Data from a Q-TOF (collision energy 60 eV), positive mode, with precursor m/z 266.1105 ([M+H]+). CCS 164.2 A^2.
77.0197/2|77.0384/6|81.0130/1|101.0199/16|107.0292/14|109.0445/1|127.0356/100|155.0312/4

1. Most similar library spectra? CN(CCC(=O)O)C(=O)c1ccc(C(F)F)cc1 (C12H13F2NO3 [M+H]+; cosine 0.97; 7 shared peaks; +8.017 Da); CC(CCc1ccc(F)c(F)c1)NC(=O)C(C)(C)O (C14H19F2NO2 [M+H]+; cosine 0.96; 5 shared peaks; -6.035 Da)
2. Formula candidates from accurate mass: C8H11N9O2 (-1.3 ppm), C13H13F2N3O (+2.1 ppm), C9H20N3O2PS (+6.9 ppm), C8H16FN5O2S (+8.9 ppm); 16 CHNOPSFCl formulas within 10 ppm
3. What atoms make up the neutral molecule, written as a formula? C13H13F2N3O
4. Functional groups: amide, benzene ring, pyrazole
5. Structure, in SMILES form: CN(C(=O)c1cccc(C(F)F)c1)c1cnn(C)c1
6. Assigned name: 3-(difluoromethyl)-N-methyl-N-(1-methyl-1H-pyrazol-4-yl)benzamide
